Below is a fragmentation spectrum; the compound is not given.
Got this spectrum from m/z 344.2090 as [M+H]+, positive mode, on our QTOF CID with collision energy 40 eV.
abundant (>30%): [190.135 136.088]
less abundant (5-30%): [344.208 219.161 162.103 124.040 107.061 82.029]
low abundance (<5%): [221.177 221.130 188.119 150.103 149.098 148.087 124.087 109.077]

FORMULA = C18H25N5O2
SMILES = Cc1cc(N2CCC(N(C)C(=O)c3c(C)noc3C)CC2)nc(C)n1
